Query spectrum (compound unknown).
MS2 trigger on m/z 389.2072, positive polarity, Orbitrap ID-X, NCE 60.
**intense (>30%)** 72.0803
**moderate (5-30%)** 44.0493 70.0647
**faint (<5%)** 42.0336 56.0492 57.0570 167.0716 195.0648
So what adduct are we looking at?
[M+H]+
Neutral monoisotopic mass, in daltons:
388.1998
What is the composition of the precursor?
C21H29N2O5+
Major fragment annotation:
72.0803 C4H10N+, 70.0647 C4H8N+, 44.0493 C2H6N+
Identify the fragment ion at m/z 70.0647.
C4H8N+
Which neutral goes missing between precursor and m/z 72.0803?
C17H19NO5
Based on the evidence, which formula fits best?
C21H28N2O5
double_bond_equivalents:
9
Chemical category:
Benzenoids > Benzene and substituted derivatives > Benzoic acids and derivatives
Structural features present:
amide; methoxy; tertiary amine; benzene ring
Deduced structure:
c1(OCCN(C)C)ccc(CNC(=O)c2cc(OC)c(OC)c(OC)c2)cc1
Can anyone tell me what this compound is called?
trimethobenzamide
